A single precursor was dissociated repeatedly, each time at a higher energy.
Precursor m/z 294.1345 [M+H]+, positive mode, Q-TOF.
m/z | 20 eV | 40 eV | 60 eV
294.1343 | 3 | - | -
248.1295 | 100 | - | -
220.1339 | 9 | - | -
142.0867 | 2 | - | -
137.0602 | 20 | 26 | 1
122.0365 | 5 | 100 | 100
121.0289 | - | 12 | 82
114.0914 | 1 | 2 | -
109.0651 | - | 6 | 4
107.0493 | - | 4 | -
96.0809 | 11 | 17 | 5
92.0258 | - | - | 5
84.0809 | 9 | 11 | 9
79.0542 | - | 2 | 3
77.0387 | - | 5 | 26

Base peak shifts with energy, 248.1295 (C14H18NO3+) first, then 122.0365 (C7H6O2+) at the top of the ramp.
FRAGMENTS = 248.1295 C14H18NO3+, 137.0602 C8H9O2+, 122.0365 C7H6O2+, 121.0289 C7H5O2+, 96.0809 C6H10N+, 84.0809 C5H10N+, 77.0387 C6H5+
FORMULA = C15H19NO5
SMILES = COc1ccccc1OCC(=O)NC1(C(=O)O)CCCC1
